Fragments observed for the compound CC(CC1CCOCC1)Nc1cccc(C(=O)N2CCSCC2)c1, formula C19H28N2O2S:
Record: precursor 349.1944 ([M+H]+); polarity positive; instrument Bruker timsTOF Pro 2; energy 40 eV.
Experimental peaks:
s, over 30%: 83.0492 [C5H7O+]	120.0448 [C7H6NO+]	246.1496 [C15H20NO2+]
m, 5 to 30%: 81.0698 [C6H9+]	92.0496 [C6H6N+]	109.1016 [C8H13+]	119.0733 [C8H9N+]	122.0605 [C7H8NO+]	125.0967 [C8H13O+]	127.1120 [C8H15O+]
w, up to 5%: 67.0546 [C5H7+]	79.0542 [C6H7+]	83.0859 [C6H11+]	94.0654 [C6H8N+]	107.0858 [C8H11+]	120.0808 [C8H10N+]	148.0764 [C9H10NO+]
Ion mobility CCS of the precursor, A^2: 183.5
